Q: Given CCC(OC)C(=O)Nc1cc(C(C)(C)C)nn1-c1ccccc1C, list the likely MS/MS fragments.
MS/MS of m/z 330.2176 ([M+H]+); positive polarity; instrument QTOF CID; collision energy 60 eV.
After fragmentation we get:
120.0811 60
130.0655 83
131.0708 62
132.0710 83
133.0759 65
147.0920 39
157.0765 41 C10H9N2+
174.1047 67 C10H12N3+
200.0821 37 C11H10N3O+
214.1341 100 C13H16N3+
240.1137 65 C14H14N3O+
254.1651 96 C16H20N3+
